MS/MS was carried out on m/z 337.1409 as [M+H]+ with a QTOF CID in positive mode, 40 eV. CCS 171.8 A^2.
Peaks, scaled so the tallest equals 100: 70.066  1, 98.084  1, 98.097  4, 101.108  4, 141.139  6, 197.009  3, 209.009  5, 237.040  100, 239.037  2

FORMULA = C14H20ClF3N4
SMILES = c1c(C(F)(F)F)cnc(NCC(C)N2CCN(C)CC2)c1Cl
